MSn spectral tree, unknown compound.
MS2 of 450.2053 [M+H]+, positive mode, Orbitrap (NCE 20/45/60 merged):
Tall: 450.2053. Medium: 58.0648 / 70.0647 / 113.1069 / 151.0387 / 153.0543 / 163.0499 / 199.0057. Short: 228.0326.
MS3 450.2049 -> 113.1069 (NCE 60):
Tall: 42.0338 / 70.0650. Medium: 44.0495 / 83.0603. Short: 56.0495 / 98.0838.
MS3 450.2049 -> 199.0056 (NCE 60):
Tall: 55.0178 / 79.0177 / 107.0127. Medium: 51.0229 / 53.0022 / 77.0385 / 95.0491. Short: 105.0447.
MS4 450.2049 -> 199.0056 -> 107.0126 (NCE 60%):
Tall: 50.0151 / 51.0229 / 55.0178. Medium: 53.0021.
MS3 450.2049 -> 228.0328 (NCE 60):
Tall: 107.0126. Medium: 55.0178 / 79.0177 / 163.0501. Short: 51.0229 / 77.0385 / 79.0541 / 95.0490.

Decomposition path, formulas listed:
C22H32N3O5S+ -(C16H19NO5S)-> C6H13N2+
C22H32N3O5S+ -(C14H25N3O)-> C8H7O4S+ -(C2H4O2S)-> C6H3O2+
C22H32N3O5S+ -(C13H22N2O)-> C9H10NO4S+
1. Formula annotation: C22H31N3O5S
2. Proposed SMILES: CN1CCN(CC#CCOC2CCN(S(=O)(=O)c3ccc4c(c3)OCCO4)CC2)CC1
